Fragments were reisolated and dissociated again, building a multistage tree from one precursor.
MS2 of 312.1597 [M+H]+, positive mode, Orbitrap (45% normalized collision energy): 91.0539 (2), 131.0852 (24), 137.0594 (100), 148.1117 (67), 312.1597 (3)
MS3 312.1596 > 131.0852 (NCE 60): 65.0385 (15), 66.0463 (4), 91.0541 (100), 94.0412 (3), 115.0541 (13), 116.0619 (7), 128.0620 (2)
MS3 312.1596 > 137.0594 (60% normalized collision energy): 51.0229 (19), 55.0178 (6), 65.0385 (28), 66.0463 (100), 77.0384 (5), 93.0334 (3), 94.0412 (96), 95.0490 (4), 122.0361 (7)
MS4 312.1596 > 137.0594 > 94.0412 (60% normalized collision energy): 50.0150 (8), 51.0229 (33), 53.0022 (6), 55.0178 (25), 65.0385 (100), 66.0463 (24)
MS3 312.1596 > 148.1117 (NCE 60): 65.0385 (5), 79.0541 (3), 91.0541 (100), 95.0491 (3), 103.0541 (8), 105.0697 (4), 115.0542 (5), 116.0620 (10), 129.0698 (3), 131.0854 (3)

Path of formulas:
C19H22NO3+ -(C9H11NO3)-> C10H11+
C19H22NO3+ -(C11H13NO)-> C8H9O2+ -(C2H3O)-> C6H6O+
C19H22NO3+ -(C9H8O3)-> C10H14N+
{"formula": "C19H21NO3", "smiles": "c1cccc(C2CCN(C(=O)Cc3ccc(O)c(OC)c3)C2)c1", "name": "2-(4-hydroxy-3-methoxyphenyl)-1-(3-phenylpyrrolidin-1-yl)ethanone"}
